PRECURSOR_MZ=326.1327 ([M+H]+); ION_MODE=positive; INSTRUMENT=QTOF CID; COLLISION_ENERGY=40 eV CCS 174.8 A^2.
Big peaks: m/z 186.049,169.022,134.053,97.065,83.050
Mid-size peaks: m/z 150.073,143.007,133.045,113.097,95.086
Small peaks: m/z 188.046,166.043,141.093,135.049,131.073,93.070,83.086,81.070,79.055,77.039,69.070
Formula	C17H21ClFNO2
Smiles	CC(C(=O)NC1CC1c1c(F)cccc1Cl)C1CCOCC1
Name	N-[2-(2-chloro-6-fluorophenyl)cyclopropyl]-2-(oxan-4-yl)propanamide
